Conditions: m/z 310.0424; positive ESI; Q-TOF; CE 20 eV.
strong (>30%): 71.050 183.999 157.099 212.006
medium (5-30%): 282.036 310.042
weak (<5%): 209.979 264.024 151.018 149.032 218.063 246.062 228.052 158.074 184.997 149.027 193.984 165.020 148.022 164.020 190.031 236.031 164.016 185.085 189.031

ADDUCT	[M+H]+
NEUTRAL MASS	309.0339
FORMULA	C13H12ClN3O2S
FRAGMENTS	212.006 C8H7ClN3S+, 71.050 C4H7O+
SMILES	O=C(Nc1cccc(-c2nnsc2Cl)c1)C1CCCO1
